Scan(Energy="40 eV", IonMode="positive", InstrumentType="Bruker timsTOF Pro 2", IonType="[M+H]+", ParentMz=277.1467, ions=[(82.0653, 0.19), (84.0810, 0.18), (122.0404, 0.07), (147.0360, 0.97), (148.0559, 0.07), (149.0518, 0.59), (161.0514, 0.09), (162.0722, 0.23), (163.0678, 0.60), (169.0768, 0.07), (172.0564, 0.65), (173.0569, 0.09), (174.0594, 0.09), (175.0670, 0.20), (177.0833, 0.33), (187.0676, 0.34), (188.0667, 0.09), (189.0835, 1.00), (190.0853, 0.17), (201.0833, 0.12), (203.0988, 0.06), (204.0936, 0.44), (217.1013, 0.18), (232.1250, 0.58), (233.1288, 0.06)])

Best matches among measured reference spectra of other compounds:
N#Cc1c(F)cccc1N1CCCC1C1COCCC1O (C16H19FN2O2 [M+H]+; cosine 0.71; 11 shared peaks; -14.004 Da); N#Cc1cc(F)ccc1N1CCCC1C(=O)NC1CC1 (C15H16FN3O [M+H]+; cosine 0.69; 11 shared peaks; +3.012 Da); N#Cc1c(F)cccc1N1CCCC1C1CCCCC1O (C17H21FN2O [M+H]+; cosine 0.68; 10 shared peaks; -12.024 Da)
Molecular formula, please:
C14H17FN4O
Fragment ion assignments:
189.0835 C11H10FN2+, 172.0564 C11H7FN+, 163.0678 C9H8FN2+, 149.0518 C8H6FN2+, 147.0360 C8H4FN2+
Which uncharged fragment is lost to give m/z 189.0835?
C3H8N2O
Resolved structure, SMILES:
N#Cc1c(F)cccc1N1CCCN(CC(N)=O)CC1
